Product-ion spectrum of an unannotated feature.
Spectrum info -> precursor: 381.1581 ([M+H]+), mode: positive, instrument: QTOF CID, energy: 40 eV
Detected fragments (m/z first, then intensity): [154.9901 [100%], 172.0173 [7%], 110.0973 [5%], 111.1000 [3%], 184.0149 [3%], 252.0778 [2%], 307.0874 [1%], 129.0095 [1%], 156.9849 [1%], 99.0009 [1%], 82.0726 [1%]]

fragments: 154.9901 C7H4ClO2+, 110.0973 C7H12N+
formula: C19H25ClN2O4
rdbe: 8
groups: amide; phenol; carbamate; benzene ring; piperidine; aryl chloride
smiles: O=C(c1ccc(O)c(Cl)c1)N1CCC12CCN(C(=O)OC(C)(C)C)CC2
